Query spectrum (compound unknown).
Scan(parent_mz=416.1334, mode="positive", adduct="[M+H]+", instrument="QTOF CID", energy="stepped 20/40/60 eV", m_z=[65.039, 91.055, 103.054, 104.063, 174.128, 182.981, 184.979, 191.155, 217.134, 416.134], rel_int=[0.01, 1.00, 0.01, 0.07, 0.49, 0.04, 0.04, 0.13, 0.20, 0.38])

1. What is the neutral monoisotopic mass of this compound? 415.1259
2. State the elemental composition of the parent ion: C21H27BrN3O+
3. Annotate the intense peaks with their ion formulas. 217.134 C13H17N2O+, 191.155 C12H19N2+, 182.981 C8H8Br+, 174.128 C12H16N+, 104.063 C8H8+, 91.055 C7H7+
4. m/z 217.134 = C13H17N2O+
5. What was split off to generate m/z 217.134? C8H10BrN
6. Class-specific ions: 91.055 = benzyl/tropylium
7. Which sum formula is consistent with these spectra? C21H26BrN3O
8. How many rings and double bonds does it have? 10
9. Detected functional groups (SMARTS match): tertiary amine; urea; benzene ring; piperidine; aryl bromide
10. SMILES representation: O=C(NC1CCN(Cc2ccccc2)CC1)NC(C)c1ccccc1Br
